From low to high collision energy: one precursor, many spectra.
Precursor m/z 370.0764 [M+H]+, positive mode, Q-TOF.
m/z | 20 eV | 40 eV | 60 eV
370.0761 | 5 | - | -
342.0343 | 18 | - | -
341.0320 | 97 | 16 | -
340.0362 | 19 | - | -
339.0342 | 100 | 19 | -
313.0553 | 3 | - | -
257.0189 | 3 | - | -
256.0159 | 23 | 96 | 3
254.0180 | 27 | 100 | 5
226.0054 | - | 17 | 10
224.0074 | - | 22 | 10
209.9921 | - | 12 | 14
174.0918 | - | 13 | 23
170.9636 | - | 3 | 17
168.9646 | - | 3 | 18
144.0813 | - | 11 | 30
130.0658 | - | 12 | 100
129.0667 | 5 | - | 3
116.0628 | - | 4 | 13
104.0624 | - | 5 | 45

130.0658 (C9H8N+) becomes the base peak at high energy, while 339.0342 (C14H16BrN2O3+) holds that role at low energy.
{"fragments": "339.0342 C14H16BrN2O3+, 254.0180 C11H13BrNO+, 224.0074 C10H11BrN+, 209.9921 C9H9BrN+, 174.0918 C11H12NO+, 168.9646 C7H6Br+, 144.0813 C10H10N+, 130.0658 C9H8N+", "formula": "C15H20BrN3O3", "smiles": "CNC(=O)NC(=O)CCN1CCOC(c2cccc(Br)c2)C1"}
